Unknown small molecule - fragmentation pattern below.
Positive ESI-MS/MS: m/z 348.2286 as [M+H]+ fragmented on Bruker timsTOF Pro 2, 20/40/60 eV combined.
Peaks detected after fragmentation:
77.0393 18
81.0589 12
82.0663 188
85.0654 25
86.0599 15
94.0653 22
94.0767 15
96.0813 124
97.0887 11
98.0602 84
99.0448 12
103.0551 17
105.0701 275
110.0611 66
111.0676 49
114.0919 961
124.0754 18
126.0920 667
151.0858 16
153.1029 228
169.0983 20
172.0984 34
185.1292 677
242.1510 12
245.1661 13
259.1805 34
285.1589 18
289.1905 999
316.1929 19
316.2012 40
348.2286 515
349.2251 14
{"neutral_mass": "347.2209", "formula": "C19H29N3O3", "rdbe": "7", "smiles": "CNC(=O)C1(COC)CCCN1CC(=O)N(C)Cc1ccccc1C"}
